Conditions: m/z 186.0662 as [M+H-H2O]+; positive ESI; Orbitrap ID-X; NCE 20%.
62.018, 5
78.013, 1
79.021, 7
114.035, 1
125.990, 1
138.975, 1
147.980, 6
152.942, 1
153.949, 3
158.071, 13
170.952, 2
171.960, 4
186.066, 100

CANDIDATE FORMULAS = C10H9N3O2 (+0.1 ppm), C7H13ClF3N (+3.1 ppm), C5H10ClN7 (+4.3 ppm), C5H12F3N3S (-4.5 ppm)
FORMULA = C10H9N3O2
FRAGMENTS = 158.071 C9H8N3+
SMILES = Cc1cc(C(=O)O)nn1-c1ccccn1
